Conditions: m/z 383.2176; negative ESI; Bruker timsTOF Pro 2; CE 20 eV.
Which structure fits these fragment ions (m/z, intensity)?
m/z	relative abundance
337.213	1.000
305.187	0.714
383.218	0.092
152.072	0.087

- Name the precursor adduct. [M+HCOO]-
- neutral_monoisotopic_mass: 338.2206
- Formula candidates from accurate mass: C18H30N2O4 (-3.4 ppm), C21H32ClF (+5.1 ppm), C21H29F3 (-8.1 ppm); 22 CHNOPSFCl formulas within 10 ppm
- Molecular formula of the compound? C18H30N2O4
- Annotate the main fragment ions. 337.213 C18H29N2O4-; 305.187 C17H25N2O3-; 152.072 C8H10NO2-
- Neutral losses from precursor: CH2O2 (formic acid from the adduct) to 337.213
- Detected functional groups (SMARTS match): ester; amide; methoxy
- Name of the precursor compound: methyl 4-{[2-(2-cyclopentylacetamido)ethyl]carbamoyl}cyclohexane-1-carboxylate
- Tentative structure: COC(=O)C1CCC(C(=O)NCCNC(=O)CC2CCCC2)CC1
